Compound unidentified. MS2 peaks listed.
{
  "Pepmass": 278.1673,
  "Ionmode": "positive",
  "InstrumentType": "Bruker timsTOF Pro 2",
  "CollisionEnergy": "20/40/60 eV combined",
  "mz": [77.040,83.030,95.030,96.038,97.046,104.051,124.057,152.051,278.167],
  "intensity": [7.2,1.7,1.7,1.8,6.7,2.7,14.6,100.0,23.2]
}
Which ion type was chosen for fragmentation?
[M+H]+
Top-ranked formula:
C15H20FN3O
Give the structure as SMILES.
CNc1ccc(C(=O)N2CCCC3CNCC32)cc1F
